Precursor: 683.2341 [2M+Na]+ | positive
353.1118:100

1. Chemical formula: C17H18N2O5
2. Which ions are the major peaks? 353.1118 C17H18N2NaO5+
3. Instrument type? Bruker timsTOF Pro 2
4. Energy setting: 20 eV
5. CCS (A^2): 261.1
